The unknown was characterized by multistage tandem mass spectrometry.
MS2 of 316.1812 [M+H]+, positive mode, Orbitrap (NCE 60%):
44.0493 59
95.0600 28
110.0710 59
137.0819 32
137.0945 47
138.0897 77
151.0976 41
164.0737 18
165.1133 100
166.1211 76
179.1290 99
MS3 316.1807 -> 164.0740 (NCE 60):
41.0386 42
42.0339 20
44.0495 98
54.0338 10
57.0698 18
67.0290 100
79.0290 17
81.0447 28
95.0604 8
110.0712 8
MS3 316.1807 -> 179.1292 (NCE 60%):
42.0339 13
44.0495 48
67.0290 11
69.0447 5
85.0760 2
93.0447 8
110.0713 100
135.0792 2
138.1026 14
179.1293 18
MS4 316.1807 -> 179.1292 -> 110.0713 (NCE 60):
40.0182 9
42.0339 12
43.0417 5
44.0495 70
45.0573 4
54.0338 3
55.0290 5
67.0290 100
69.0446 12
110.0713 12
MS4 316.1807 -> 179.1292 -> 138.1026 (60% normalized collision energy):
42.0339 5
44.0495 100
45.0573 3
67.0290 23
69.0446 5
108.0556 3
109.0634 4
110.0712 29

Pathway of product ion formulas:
C13H26N5O2S+ -(C7H12N4)-> C6H14NO2S+
C13H26N5O2S+ -(C4H11NO2S)-> C9H15N4+ -(C4H7N)-> C5H8N3+
C13H26N5O2S+ -(C4H11NO2S)-> C9H15N4+ -(C2H3N)-> C7H12N3+
formula	C13H25N5O2S
smiles	CCCCS(=O)(=O)NCCNc1cc(NCC)nc(C)n1
